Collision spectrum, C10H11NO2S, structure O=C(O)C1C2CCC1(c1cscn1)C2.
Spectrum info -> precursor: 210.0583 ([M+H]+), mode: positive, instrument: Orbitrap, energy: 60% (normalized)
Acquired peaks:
44.9793 = 19, 70.9948 = 47, 79.0541 = 14, 97.0106 = 19, 98.0058 = 100, 103.0541 = 16, 116.0164 = 23, 123.0137 = 17, 123.0261 = 11, 130.0651 = 14, 136.0216 = 18, 137.0420 = 9, 149.0294 = 21, 150.0373 = 23, 162.0373 = 9, 164.0530 = 15
